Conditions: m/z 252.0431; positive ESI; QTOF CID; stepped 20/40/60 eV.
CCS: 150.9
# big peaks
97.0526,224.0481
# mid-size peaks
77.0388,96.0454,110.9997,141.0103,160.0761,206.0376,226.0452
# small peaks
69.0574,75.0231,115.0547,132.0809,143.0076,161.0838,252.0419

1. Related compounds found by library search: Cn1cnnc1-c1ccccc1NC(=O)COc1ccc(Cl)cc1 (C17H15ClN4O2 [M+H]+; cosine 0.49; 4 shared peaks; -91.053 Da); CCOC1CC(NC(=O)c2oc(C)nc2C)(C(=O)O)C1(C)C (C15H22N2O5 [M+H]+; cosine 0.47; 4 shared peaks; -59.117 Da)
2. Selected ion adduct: [M+H-H2O]+
3. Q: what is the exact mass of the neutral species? 269.0455
4. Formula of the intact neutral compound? C12H12ClNO4
5. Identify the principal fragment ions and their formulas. 224.0481 C11H11ClNO2+; 141.0103 C7H6ClO+; 97.0526 C5H7NO+
6. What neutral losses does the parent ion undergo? CO (carbon monoxide) to 224.0481
7. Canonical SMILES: O=C(COc1ccccc1Cl)NC1(C(=O)O)CC1
